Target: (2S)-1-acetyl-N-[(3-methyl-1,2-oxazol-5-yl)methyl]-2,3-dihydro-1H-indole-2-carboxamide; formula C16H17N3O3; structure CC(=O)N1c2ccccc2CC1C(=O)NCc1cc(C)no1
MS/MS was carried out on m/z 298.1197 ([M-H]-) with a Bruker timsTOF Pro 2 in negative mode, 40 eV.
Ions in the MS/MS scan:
+++ (above 30% of base peak): [116.0510]
++ (5-30%): [98.0248 143.0617 144.0454 158.0611 173.0721]
+ (below 5%): [70.0298 141.0460 142.0656 161.0726 170.0605 197.0725]
CCS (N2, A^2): 171.8
